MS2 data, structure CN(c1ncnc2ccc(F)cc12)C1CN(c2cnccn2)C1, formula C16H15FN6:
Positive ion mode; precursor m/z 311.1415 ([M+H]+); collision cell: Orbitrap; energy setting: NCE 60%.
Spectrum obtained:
(42.034) 0.03; (52.018) 0.05; (79.029) 0.16; (80.049) 0.03; (81.044) 0.09; (97.039) 0.54; (106.040) 0.16; (107.060) 0.11; (120.055) 0.03; (124.050) 0.04; (134.071) 0.20; (146.040) 0.02; (149.051) 0.03; (163.066) 1.00; (178.078) 0.03; (202.078) 0.02; (204.093) 0.03
